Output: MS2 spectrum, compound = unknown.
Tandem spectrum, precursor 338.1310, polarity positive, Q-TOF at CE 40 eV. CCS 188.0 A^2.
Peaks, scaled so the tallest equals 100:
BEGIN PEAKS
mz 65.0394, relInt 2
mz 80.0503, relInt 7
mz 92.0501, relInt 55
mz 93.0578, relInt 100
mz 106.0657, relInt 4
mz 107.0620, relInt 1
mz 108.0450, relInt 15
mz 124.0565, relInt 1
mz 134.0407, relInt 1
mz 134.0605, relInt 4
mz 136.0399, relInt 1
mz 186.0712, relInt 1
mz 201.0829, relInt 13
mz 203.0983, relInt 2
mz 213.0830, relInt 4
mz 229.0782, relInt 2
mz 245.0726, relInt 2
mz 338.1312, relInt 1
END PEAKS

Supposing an [M+H]+ ion, M works out to 338.1310 - 1.0073 = 337.1237 Da.
Of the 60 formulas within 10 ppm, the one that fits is C19H16FN3O2 (+3.2 ppm, RDBE 13).
Fragments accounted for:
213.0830 C13H10FN2+, loss of C6H7NO2
201.0829 C12H10FN2+, loss of C7H7NO2
134.0605 C8H8NO+, loss of C11H9FN2O
93.0578 C6H7N+, loss of C13H10FN2O2
Possible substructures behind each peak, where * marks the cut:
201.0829 *N(Cc1cccnc1)c1ccc(F)cc1
93.0578 *Cc1cccnc1
Structure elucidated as O=C(c1cc(C2CC2)no1)N(Cc1cccnc1)c1ccc(F)cc1; its formula is C19H16FN3O2.
